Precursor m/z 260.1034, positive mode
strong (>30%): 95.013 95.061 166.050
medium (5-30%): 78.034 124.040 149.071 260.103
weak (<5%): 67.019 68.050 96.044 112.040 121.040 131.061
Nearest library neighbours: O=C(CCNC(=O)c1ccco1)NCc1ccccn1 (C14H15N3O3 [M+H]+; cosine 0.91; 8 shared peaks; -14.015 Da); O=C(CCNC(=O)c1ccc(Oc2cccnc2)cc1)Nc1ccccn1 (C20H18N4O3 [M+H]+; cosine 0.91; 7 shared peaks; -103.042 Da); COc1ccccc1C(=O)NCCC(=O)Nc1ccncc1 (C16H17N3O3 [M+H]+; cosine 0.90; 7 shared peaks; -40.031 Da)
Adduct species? [M+H]+
Neutral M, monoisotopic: 259.0957
Identify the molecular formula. C13H13N3O3
Calc. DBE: 9
Structure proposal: c1ncccc1NC(=O)CCNC(=O)c1ccoc1
Identity: 3-[(furan-3-yl)formamido]-N-(pyridin-3-yl)propanamide
Which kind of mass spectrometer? Bruker timsTOF Pro 2
Which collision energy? 20/40/60 eV combined
CCS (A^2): 161.5
